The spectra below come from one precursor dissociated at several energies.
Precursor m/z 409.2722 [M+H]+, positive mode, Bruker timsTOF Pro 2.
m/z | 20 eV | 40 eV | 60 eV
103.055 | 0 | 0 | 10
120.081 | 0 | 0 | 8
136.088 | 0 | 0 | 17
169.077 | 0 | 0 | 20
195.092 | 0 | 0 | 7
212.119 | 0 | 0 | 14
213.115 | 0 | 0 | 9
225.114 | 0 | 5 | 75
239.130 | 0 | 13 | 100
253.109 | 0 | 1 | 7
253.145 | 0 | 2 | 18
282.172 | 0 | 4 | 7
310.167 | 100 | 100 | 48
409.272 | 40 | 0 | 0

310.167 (C17H20N5O+) is most intense at low collision energy but is overtaken by 239.130 (C14H15N4+) at high collision energy.
fragments: 310.167 C17H20N5O+; 253.145 C15H17N4+; 239.130 C14H15N4+; 225.114 C13H13N4+; 136.088 C7H10N3+
formula: C23H32N6O
smiles: CC1CCN(C(CNc2cc(N3CCN(C)C(=O)C3)ncn2)c2ccccc2)CC1
